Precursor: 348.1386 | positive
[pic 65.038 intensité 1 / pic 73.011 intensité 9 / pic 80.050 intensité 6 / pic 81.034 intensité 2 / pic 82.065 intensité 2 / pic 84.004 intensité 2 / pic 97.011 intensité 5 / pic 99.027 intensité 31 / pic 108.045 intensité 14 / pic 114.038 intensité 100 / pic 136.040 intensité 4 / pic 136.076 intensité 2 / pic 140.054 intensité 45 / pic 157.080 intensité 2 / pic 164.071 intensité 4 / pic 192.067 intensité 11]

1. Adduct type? [M+H]+
2. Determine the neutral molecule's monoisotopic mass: 347.1304
3. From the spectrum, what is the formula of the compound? C17H21N3O3S
4. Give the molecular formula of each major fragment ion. 192.067 C10H10NO3+, 140.054 C7H10NS+, 114.038 C5H8NS+, 108.045 C6H6NO+, 80.050 C5H6N+
5. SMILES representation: CCC(=O)Nc1ccc(O)c(C(=O)NC(C)c2sc(C)nc2C)c1
6. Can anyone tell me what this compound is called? N-[1-(2,4-dimethyl-1,3-thiazol-5-yl)ethyl]-2-hydroxy-5-propanamidobenzamide
7. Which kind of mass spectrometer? Bruker timsTOF Pro 2
8. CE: 60 eV
9. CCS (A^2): 191.4
